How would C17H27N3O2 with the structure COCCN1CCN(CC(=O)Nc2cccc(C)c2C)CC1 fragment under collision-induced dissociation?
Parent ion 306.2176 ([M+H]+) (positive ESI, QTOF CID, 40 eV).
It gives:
DOMINANT: 98.084 157.134
INTERMEDIATE: 70.065 82.065 97.076 114.092 125.108 142.111
CCS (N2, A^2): 176.6
